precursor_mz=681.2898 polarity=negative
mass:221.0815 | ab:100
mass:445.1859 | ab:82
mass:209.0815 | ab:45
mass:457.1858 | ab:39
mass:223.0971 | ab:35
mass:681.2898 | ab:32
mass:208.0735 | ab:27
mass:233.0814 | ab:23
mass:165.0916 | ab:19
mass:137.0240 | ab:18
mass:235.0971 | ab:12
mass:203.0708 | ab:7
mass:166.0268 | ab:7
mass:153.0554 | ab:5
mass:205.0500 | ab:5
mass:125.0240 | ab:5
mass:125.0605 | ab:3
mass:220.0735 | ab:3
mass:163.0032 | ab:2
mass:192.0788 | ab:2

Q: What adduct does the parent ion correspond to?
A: [M-H]-
Q: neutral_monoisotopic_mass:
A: 682.2989
Q: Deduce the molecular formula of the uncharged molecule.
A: C37H46O12
Q: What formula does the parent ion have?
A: C37H45O12-
Q: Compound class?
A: Phenylpropanoids and polyketides > Diarylheptanoids > Linear diarylheptanoids
Q: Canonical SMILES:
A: CCCC(=O)c1c(O)c(Cc2c(O)c(Cc3c(O)c(C)c(OC)c(C(=O)CCC)c3O)c(O)c(C(=O)C(C)CC)c2O)c(O)c(C)c1OC
Q: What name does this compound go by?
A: Agrimol B
Q: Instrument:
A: Orbitrap ID-X
Q: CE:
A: stepped or merged NCE 20/30/60
